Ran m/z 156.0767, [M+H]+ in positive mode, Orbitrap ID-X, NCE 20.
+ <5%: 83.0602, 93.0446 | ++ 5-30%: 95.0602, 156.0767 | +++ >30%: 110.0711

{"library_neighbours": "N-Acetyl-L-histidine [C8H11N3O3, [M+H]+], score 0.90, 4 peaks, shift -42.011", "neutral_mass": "155.0695", "candidate_formulas": "C6H9N3O2 (-0.3 ppm)", "formula": "C6H9N3O2", "fragments": "110.0711 C5H8N3+; 95.0602 C5H7N2+", "neutral_losses": "CH2O2 (formic acid (or H2O + CO)) to 110.0711", "diagnostic_ions": "110.0711 = histidine immonium", "class": "Amino acids, peptides, and analogues", "smiles": "NC(Cc1cnc[nH]1)C(=O)O", "name": "L-histidine", "reported_from": "Caenorhabditis elegans, Phaseolus vulgaris, Trigonella foenum-graecum, Saccharomyces cerevisiae and others"}
